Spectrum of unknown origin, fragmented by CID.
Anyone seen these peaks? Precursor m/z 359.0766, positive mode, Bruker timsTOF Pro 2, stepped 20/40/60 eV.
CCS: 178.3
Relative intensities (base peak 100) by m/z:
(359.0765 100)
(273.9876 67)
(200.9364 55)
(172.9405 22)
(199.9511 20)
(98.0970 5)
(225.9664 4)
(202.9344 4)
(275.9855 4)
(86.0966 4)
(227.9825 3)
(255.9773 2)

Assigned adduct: [M+H]+. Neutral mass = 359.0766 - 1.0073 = 358.0693 Da.
Allowing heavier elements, C15H20BrFN2O2 fits at +0.3 ppm (RDBE 6).
How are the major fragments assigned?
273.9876 C10H10BrFNO2+, loss of piperidine (C5H11N)
225.9664 C9H6BrFN+, loss of C6H15NO2
200.9364 C7H3BrFO+, loss of C8H18N2O
199.9511 C7H4BrFN+, loss of C8H17NO2
172.9405 C6H3BrF+, loss of C9H18N2O2
98.0970 C6H12N+, loss of C9H9BrFNO2
86.0966 C5H12N+, loss of C10H9BrFNO2
Fragment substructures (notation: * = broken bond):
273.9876 *CC(CO)NC(=O)c1cc(F)cc(Br)c1
200.9364 *C(=O)c1cc(F)cc(Br)c1
172.9405 *c1cc(F)cc(Br)c1
98.0970 *CN1CCCCC1
Answer: C15H20BrFN2O2, O=C(NC(CO)CN1CCCCC1)c1cc(F)cc(Br)c1
